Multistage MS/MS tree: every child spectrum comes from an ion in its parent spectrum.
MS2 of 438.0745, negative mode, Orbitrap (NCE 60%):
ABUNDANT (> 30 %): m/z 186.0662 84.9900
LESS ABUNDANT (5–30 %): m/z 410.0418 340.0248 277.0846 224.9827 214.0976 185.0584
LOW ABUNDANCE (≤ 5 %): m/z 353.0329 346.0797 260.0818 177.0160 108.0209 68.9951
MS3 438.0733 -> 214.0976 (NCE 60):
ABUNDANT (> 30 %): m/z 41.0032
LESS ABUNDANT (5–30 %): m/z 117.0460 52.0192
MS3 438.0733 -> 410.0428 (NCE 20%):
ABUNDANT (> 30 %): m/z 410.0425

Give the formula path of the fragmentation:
C19H15F3N3O4S- -(C7H3F3O3S)-> C12H12N3O-
C19H15F3N3O4S- -(C2H4)-> C17H11F3N3O4S-
{"adduct": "[M-H]-", "formula": "C19H16F3N3O4S", "smiles": "CCOc1ccc(-c2cccc(NS(=O)(=O)c3ccc(OC(F)(F)F)cc3)c2)nn1"}
